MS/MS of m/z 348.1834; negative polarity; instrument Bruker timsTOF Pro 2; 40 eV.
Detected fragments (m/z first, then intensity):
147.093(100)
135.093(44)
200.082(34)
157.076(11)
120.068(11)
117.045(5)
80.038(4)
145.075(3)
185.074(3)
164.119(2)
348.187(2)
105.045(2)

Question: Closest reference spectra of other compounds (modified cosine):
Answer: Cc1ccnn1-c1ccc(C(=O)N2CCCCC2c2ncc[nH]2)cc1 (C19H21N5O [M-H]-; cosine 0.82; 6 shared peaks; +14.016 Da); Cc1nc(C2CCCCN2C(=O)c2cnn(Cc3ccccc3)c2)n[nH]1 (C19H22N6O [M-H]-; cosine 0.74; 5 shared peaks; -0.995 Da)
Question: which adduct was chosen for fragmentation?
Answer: [M-H]-
Question: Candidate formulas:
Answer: C12H25ClFN9 (+0.4 ppm), C20H23N5O (+1.2 ppm), C17H29F2NO2S (+5.6 ppm), C13H28N5O4P (+8.0 ppm); 30 CHNOPSFCl formulas within 10 ppm
Question: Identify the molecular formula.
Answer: C20H23N5O
Question: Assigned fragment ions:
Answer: 200.082 C11H10N3O-; 157.076 C10H9N2-; 147.093 C9H11N2-; 135.093 C8H11N2-; 120.068 C7H8N2-
Question: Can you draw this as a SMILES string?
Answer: Cc1cc(C(=O)N2CCC(Cc3ncc[nH]3)CC2)ccc1-n1cccn1
